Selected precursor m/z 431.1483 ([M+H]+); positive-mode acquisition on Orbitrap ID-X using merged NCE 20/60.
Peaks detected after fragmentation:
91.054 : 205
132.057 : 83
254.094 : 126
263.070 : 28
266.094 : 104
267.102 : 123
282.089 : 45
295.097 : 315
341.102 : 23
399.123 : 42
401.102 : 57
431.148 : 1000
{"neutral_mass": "430.1416", "formula": "C26H22O6", "rdbe": "16", "smiles": "COc1ccccc1-c1c(C)oc2cc(OCC(=O)OCc3ccccc3)ccc2c1=O"}
